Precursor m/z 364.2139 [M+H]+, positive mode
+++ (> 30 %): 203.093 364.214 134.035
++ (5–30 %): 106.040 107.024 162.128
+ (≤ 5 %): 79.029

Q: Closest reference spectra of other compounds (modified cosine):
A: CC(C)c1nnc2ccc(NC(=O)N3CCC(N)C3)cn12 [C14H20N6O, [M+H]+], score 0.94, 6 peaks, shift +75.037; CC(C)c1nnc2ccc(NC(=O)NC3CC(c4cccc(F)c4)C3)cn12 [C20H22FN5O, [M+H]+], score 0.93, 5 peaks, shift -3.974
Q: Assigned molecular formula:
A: C21H25N5O
Q: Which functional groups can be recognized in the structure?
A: urea; benzene ring; pyridine
Q: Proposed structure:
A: CC(C)c1nnc2ccc(NC(=O)N3CCCc4ccccc4CC3)cn12
Q: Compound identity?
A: N-[3-(propan-2-yl)-[1,2,4]triazolo[4,3-a]pyridin-6-yl]-1,2,3,4,5,6-hexahydro-3-benzazocine-3-carboxamide
Q: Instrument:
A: Bruker timsTOF Pro 2
Q: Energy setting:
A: 20/40/60 eV combined
Q: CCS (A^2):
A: 190.2
